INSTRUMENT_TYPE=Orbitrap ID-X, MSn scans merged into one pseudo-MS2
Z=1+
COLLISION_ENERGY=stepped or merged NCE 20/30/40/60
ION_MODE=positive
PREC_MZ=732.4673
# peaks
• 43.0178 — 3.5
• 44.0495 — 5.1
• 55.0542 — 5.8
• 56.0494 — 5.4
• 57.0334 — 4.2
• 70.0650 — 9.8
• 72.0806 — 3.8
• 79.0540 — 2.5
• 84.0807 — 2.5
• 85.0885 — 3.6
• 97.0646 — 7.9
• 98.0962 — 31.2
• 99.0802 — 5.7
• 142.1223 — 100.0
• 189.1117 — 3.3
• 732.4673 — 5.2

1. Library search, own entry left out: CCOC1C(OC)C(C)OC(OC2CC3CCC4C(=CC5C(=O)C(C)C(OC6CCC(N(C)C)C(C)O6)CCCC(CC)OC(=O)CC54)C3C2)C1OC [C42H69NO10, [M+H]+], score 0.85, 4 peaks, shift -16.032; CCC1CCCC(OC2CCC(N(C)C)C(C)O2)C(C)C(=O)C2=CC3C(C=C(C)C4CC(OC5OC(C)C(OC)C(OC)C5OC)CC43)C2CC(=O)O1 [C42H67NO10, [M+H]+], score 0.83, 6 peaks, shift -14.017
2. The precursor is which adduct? [M+H]+
3. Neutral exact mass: 731.4608
4. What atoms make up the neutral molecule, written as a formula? C41H65NO10
5. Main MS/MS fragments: 142.1223 C8H16NO+, 98.0962 C6H12N+, 70.0650 C4H8N+
6. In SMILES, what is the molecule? CCC1CCCC(OC2CCC(N(C)C)C(C)O2)C(C)C(=O)C2=CC3C(C=CC4CC(OC5OC(C)C(OC)C(OC)C5OC)CC43)C2CC(=O)O1
7. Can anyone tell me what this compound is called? Spinosyn A
